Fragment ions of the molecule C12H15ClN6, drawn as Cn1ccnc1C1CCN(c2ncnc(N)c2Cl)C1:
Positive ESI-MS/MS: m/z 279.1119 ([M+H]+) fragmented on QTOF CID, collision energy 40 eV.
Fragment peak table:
{157.028 : 48 = C5H6ClN4+; 153.064 : 7; 135.092 : 100 = C8H11N2+; 133.077 : 11 = C8H9N2+; 123.092 : 71 = C7H11N2+; 120.068 : 31 = C7H8N2+; 119.061 : 7 = C7H7N2+; 109.077 : 15 = C6H9N2+; 107.061 : 5 = C6H7N2+; 95.061 : 5 = C5H7N2+; 83.060 : 8 = C4H7N2+}
